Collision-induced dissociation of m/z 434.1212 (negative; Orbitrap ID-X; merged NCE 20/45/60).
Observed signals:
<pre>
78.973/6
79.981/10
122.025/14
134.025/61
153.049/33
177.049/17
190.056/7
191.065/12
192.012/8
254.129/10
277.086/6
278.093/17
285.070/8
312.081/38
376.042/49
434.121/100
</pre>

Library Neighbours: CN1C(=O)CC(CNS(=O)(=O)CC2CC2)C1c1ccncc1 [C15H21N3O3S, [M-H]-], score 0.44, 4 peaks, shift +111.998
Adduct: [M-H]-
Formula: C20H25N3O4S2
Precursor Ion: C20H24N3O4S2-
Fragments: 376.042 C16H14N3O4S2-, 191.065 C10H11N2S-, 190.056 C10H10N2S-, 177.049 C9H9N2S-, 79.981 H2NO2S-, 78.973 HNO2S-
Smiles: c1cc(OCC)c(NS(=O)(=O)c2c(C)sc(C)c2-c2cc(C)[nH]n2)cc1OCC
